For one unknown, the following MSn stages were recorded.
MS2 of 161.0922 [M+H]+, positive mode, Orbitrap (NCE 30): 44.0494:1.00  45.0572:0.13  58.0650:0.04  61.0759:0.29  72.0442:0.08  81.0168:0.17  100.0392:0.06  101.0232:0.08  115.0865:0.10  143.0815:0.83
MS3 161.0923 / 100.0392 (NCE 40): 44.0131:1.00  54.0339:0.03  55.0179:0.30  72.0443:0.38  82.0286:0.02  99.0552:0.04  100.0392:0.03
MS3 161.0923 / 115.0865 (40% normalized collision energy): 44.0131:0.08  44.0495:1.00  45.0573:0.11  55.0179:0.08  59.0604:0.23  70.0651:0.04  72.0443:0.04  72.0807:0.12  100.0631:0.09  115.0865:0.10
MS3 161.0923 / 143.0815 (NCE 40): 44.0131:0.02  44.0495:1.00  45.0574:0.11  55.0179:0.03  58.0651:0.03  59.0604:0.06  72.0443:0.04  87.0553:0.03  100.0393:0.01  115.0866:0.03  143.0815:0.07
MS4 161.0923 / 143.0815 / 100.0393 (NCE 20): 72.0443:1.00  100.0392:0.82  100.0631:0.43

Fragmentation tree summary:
C6H13N2O3+, minus C2H7NO gives C4H6NO2+
C6H13N2O3+, minus CH2O2 gives C5H11N2O+
C6H13N2O3+, minus H2O gives C6H11N2O2+, minus C2H5N gives C4H6NO2+
FORMULA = C6H12N2O3
SMILES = CN(C)NC(=O)CCC(=O)O
NAME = Daminozide
